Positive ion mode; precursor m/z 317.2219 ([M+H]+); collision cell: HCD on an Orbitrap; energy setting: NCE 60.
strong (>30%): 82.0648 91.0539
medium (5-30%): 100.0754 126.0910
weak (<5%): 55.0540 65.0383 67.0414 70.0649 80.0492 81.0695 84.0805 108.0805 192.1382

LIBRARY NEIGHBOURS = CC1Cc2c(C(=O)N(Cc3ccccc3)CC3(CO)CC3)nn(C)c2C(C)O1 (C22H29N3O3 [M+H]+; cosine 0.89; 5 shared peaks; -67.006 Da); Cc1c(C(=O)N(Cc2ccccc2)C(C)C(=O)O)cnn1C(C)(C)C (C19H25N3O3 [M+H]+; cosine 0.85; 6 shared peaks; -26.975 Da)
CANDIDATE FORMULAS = C9H26F2N8O2 (-0.2 ppm), C14H29ClN6 (+1.3 ppm), C19H28N2O2 (-1.4 ppm), C12H25FN8O (+3.4 ppm); 6 CHNOPSFCl formulas within 5 ppm
FORMULA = C19H28N2O2
PRECURSOR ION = C19H29N2O2+
DIAGNOSTIC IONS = 91.0539 = benzyl/tropylium
SMILES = C1C(COCc2ccccc2)CCN1C(=O)CCC1CCNC1
